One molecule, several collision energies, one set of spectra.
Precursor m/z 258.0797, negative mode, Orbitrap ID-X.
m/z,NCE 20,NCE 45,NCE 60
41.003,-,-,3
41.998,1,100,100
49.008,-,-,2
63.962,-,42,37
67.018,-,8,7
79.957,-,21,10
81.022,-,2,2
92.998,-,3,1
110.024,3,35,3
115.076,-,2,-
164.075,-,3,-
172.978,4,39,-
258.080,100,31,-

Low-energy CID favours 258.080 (C11H16NO4S-), whereas high-energy CID favours 41.998 (CNO-).
- Identify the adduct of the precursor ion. [M-H]-
- Annotate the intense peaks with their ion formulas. 172.978 C5H3NO4S-; 110.024 C5H4NO2-; 79.957 O3S-; 63.962 O2S-; 41.998 CNO-
- Write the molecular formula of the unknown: C11H17NO4S
- Report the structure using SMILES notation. o1cccc1C(=O)NS(=O)(=O)CC(CC)CC
